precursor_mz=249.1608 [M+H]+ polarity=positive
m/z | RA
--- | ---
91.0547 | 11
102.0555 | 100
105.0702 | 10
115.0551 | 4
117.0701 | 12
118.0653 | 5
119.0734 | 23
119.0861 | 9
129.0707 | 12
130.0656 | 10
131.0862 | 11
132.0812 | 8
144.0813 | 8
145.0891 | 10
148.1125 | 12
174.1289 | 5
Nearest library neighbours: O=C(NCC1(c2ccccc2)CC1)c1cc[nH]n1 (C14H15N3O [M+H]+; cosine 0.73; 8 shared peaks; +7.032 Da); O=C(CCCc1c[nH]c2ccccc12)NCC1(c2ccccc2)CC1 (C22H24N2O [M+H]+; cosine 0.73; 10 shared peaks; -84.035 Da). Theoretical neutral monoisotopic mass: 248.1525. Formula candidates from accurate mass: C7H20N8S (+1.5 ppm), C14H20N2O2 (+4.2 ppm), C11H24N2O2S (-9.4 ppm); 7 CHNOPSFCl formulas within 10 ppm. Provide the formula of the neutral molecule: C14H20N2O2. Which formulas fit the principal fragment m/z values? 148.1125 C10H14N+, 131.0862 C10H11+, 130.0656 C9H8N+, 129.0707 C10H9+, 119.0734 C8H9N+, 117.0701 C9H9+, 102.0555 C4H8NO2+, 91.0547 C7H7+. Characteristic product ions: 91.0547 = benzyl/tropylium. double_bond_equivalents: 6. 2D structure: CCc1ccc(C2CN(C(=O)CO)CCN2)cc1. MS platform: Bruker timsTOF Pro 2. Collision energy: 40 eV.
